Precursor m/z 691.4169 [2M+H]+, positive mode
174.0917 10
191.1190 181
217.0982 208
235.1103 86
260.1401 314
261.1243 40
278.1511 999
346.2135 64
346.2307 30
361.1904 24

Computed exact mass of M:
345.2052
Composition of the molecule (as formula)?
C19H27N3O3
What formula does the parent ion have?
C38H55N6O6+
Annotate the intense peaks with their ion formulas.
278.1511 C14H20N3O3+, 260.1401 C14H18N3O2+, 217.0982 C12H13N2O2+
Annotated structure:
O=C(NCCOC1CCCC1)N1CC2CC(C1)c1cccc(=O)n1C2
Instrument:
Bruker timsTOF Pro 2
Energy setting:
60 eV
CCS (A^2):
258.6
